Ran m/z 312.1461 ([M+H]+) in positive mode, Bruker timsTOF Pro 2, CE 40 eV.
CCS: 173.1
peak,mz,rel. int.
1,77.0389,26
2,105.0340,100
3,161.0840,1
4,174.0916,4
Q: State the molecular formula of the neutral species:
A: C16H17N5O2
Q: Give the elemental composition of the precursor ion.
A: C16H18N5O2+
Q: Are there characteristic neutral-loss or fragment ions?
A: 105.0340 = benzoyl; 77.0389 = phenyl
Q: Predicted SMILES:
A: NC(=O)c1cncc(N2CCN(C(=O)c3ccccc3)CC2)n1
